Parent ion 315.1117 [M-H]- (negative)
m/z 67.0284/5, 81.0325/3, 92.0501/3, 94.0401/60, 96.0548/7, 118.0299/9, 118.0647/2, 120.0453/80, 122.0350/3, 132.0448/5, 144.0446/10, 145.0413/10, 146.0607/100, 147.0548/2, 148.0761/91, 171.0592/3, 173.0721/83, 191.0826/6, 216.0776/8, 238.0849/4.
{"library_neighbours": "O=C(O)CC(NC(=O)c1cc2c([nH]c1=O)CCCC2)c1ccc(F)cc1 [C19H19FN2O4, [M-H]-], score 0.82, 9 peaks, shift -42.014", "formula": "C15H16N4O4", "fragments": "173.0721 C10H9N2O-, 148.0761 C9H10NO-, 146.0607 C9H8NO-, 120.0453 C7H6NO-, 94.0401 C4H4N3-", "smiles": "O=C(O)Cn1ccc(NC(=O)c2cc3c([nH]c2=O)CCCC3)n1", "instrument": "Bruker timsTOF Pro 2", "collision_energy": "60 eV", "ccs": "189.3"}
